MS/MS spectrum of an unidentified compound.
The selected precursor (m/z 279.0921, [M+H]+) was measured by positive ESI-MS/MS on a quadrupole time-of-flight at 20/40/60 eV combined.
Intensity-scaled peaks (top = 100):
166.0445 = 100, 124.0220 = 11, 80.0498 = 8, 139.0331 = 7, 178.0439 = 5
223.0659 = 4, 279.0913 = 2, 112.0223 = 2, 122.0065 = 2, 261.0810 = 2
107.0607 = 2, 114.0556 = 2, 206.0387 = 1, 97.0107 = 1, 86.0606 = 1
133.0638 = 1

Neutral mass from [M+H]+: 279.0921 - 1.0073 = 278.0848 Da.
My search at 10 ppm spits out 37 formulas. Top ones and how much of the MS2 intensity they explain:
C12H14N4O2S +3.9 ppm, 99%
C7H15ClN8S +6.9 ppm, 92%
C7H12F2N8S -9.2 ppm, 93%
No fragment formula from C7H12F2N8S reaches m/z 261.0810, yet C12H14N4O2S explains it as C12H13N4OS+.
Fragments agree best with C12H14N4O2S, which has 8 rings plus double bonds and a +3.9 ppm error.
So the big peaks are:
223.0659 C9H11N4OS+, loss of C3H4O
178.0439 C8H8N3S+, loss of C4H7NO2
166.0445 C7H8N3S+, loss of C5H7NO2
What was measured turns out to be C(=O)(CNC(=O)CC)Nc1nc(-c2ccc[nH]2)cs1, i.e. C12H14N4O2S.
